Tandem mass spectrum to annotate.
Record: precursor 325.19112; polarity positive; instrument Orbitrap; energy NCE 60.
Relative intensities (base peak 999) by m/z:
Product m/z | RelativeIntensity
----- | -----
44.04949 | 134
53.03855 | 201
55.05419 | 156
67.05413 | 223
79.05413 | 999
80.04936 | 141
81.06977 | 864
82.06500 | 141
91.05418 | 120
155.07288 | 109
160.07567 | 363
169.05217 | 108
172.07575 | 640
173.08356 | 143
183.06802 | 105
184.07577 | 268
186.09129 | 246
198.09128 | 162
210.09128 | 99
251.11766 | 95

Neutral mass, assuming [M+H]+: 325.19112 - 1.0073 = 324.1838 Da.
Within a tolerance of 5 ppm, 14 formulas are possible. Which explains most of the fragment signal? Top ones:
C11H26FN6O2P -0.1 ppm, 85%
C20H24N2O2 +0.2 ppm, 100%
C10H22F2N8O2 +1.4 ppm, 85%
C15H25ClN6 +2.8 ppm, 98%
C13H21FN8O +5.0 ppm, 92%
Most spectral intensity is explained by C20H24N2O2; it sits at +0.2 ppm with RDBE 10.
Sub-formulas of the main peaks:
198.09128 C13H12NO+, loss of C7H13NO
186.09129 C12H12NO+, loss of C8H13NO
184.07577 C12H10NO+, loss of C8H15NO
172.07575 C11H10NO+, loss of C9H15NO
160.07567 C10H10NO+, loss of C10H15NO
81.06977 C6H9+, loss of C14H16N2O2
79.05413 C6H7+, loss of C14H18N2O2
67.05413 C5H7+, loss of C15H18N2O2
53.03855 C4H5+, loss of C16H20N2O2
Formula C20H24N2O2 - structure C=CC1CN2CCC1CC2C(O)c1ccnc2ccc(OC)cc12.
